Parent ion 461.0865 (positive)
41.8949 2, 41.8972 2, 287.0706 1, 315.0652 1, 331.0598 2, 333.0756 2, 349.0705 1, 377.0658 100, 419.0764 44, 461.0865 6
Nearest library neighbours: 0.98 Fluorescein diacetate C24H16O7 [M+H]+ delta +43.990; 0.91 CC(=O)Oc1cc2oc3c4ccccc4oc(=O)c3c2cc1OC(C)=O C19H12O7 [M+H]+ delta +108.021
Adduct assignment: [M+H]+
What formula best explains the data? C25H16O9
Which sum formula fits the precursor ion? C25H17O9+
In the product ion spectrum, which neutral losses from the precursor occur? C2H2O (ketene) to 419.0764
Calculate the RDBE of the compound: 18
Identify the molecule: 5-Carboxyfluorescein diacetate
Can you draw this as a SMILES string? CC(=O)Oc1ccc2c(c1)Oc1cc(OC(C)=O)ccc1C21OC(=O)c2cc(C(=O)O)ccc21
Instrument: Orbitrap ID-X
Collision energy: stepped or merged NCE 20/30/60
